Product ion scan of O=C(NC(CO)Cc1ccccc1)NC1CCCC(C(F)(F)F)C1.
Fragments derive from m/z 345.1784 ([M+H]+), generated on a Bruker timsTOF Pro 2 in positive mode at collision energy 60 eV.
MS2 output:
<pre>
(65.039 | 22) C5H5+
(91.055 | 1000) C7H7+
(105.070 | 74) C8H9+
(115.054 | 65) C9H7+
(117.070 | 188) C9H9+
</pre>
Collision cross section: 175.2
